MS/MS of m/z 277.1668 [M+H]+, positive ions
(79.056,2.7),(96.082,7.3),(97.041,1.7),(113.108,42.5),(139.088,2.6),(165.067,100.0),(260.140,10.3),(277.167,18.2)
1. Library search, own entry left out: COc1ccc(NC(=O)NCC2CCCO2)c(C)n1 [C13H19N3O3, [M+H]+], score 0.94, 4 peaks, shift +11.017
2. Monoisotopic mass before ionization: 276.1586
3. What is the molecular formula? C14H20N4O2
4. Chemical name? rac-(1R,5S)-1-amino-N-[4-(methoxymethyl)pyridin-2-yl]-3-azabicyclo[3.2.0]heptane-3-carboxamide
5. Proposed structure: COCc1ccnc(NC(=O)N2CC3CCC3(N)C2)c1
6. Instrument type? Bruker timsTOF Pro 2
7. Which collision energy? 20 eV
8. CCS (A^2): 169.3
